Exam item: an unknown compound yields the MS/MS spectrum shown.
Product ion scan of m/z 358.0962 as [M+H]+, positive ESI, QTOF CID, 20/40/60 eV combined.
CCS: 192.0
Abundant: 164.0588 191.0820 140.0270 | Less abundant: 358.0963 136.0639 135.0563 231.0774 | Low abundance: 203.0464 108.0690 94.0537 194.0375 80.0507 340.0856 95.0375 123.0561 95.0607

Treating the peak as [M+H]+ leaves a neutral of 358.0962 - 1.0073 = 357.0889 Da.
Of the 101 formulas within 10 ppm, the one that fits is C18H16ClN3O3 (+2.5 ppm, RDBE 12).
Given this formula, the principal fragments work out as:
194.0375 C10H9ClNO+, loss of C8H8N2O2
191.0820 C10H11N2O2+, loss of C8H6ClNO
140.0270 C7H7ClN+, loss of C11H10N2O3
108.0690 C6H8N2+, loss of C12H9ClNO3
94.0537 C5H6N2+, loss of C13H11ClNO3
80.0507 C5H6N+, loss of C13H11ClN2O3
Bond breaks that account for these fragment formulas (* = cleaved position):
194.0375 *C1CCN(c2ccc(Cl)cc2)C1=O
191.0820 *CC(*)Nc1ccc2c(c1)OCC(=O)N2
140.0270 *CN(*)c1ccc(Cl)cc1
Result: 7-{[1-(4-chlorophenyl)-2-oxopyrrolidin-3-yl]amino}-3,4-dihydro-2H-1,4-benzoxazin-3-one | C18H16ClN3O3 | O=C1COc2cc(NC3CCN(c4ccc(Cl)cc4)C3=O)ccc2N1
